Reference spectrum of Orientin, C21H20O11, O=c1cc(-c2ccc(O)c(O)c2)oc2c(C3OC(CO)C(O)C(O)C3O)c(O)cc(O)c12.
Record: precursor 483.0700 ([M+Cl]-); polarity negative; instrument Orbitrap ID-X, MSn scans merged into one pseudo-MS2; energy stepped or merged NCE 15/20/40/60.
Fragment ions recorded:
big peaks: m/z 447.093 / 327.051
mid-size peaks: m/z 357.062 / 299.056 / 298.048 / 297.040 / 285.040 / 284.033 / 175.040 / 163.040 / 133.030
small peaks: m/z 339.051 / 311.056 / 193.014 / 165.019 / 109.030
